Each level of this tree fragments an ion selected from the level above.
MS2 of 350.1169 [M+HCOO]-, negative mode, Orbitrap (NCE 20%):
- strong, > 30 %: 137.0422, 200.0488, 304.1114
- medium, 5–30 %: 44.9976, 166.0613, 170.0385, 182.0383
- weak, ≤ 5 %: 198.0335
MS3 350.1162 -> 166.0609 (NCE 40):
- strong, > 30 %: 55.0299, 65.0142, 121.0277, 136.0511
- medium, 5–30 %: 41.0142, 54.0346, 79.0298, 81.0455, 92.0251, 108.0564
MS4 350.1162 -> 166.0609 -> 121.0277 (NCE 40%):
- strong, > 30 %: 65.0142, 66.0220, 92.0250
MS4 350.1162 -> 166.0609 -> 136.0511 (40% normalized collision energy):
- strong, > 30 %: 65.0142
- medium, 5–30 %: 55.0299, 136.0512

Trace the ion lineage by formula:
C16H20N3O4S- -(C9H12O2S)-> C7H8N3O2- -(C2H5O)-> C5H3N3O-
C16H20N3O4S- -(C9H12O2S)-> C7H8N3O2- -(CH2O)-> C6H6N3O-
Elemental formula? C15H19N3O2S. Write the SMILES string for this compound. CNC(=O)Cn1c(CO)cnc1SCc1ccccc1C.
